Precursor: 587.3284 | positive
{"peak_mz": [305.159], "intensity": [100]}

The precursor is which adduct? [2M+Na]+. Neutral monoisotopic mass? 282.1692. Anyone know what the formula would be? C13H22N4O3. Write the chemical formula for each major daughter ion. 305.159 C13H22N4NaO3+. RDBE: 5. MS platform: Bruker timsTOF Pro 2. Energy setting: 40 eV. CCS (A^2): 237.8.
